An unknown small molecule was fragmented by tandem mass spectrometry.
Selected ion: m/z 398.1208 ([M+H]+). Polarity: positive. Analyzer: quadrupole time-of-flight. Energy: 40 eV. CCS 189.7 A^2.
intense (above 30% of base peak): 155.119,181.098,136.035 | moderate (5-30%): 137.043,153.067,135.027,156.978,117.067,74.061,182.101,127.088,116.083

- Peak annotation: 181.098 C9H13N2O2+; 155.119 C8H15N2O+; 137.043 C8H9S+
- Give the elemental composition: C17H23N3O4S2
- Translate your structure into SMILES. CC1CC(NC(=O)N2CC(NC(=O)C3CCC3)C2)c2ccsc2S1(=O)=O
